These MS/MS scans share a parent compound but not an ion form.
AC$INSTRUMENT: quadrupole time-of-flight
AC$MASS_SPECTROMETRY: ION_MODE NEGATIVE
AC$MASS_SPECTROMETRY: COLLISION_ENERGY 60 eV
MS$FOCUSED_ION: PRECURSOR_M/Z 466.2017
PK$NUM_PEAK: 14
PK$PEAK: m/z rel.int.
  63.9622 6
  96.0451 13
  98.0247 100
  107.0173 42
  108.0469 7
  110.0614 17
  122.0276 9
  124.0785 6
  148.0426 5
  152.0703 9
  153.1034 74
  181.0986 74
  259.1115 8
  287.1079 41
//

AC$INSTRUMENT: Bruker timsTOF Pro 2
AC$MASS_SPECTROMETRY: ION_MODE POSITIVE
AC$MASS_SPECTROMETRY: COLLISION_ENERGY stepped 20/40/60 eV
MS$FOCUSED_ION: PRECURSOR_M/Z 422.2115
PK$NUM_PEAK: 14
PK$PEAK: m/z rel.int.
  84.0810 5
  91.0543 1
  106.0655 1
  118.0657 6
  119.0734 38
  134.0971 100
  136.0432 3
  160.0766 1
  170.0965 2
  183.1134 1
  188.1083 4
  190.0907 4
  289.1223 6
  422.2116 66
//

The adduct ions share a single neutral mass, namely 421.2035 from 466.2017 as [M+HCOO]-; 421.2042 from 422.2115 as [M+H]+.
- From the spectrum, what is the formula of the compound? C21H31N3O4S
- Assign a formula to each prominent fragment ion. from the [M+HCOO]- precursor, 181.0986 C9H13N2O2-, 153.1034 C8H13N2O-, 110.0614 C6H8NO-, 107.0173 C3H7O2S-, 98.0247 C4H4NO2-
- Annotation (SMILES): S(=O)(=O)(CCC)N1CCC(NC(=O)C2CC(=O)N(c3ccccc3CC)C2)CC1
- What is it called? 1-(2-ethylphenyl)-5-oxo-N-[1-(propane-1-sulfonyl)piperidin-4-yl]pyrrolidine-3-carboxamide
